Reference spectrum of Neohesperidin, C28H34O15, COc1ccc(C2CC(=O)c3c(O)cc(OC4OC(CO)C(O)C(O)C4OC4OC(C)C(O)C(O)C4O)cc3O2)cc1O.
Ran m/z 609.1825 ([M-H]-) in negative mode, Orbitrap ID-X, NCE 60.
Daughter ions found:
above 30% of base peak | 151.0030	164.0108	201.0186	242.0572	286.0470	301.0702
5-30% | 107.0135	125.0239	134.0369	174.0316	199.0390	200.0472	215.0342	241.0484	257.0807	258.0511	285.0399
